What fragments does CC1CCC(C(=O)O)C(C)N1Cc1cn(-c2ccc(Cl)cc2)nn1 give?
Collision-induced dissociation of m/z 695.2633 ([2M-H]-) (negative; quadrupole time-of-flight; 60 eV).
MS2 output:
    110.0965;2 C7H12N-
    150.0116;8
    156.1030;100 C8H14NO2-
    275.1328;5
Ion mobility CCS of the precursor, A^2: 258.6
